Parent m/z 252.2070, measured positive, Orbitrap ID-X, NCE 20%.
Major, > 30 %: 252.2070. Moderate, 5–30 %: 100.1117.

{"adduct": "[M+H-H2O]+", "precursor_ion": "C14H26N3O+", "formula": "C14H27N3O2", "rdbe": "3", "smiles": "C(NC(=O)C12CNCC1CCOC2)C(N)(CC)CC"}
